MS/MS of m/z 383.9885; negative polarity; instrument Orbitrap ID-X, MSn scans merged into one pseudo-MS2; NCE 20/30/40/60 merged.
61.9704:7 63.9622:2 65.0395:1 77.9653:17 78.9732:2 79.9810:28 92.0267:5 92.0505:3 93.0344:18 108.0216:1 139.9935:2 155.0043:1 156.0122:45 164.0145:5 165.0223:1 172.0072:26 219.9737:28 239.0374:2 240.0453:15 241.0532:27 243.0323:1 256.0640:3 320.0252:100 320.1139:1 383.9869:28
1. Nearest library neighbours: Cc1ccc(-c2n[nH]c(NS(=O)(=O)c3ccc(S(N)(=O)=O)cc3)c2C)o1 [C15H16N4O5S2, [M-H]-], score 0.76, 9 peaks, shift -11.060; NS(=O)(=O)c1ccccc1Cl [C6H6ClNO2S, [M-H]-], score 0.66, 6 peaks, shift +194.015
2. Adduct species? [M-H]-
3. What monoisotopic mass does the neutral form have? 384.9958
4. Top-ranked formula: C14H12ClN3O4S2
5. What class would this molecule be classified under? Benzene and substituted derivatives / Sulfanilides
6. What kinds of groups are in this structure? aniline nitrogen; sulfonamide; benzene ring; indole; aryl chloride
7. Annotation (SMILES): NS(=O)(=O)c1ccc(S(=O)(=O)Nc2cccc3c(Cl)c[nH]c23)cc1
8. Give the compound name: Indisulam
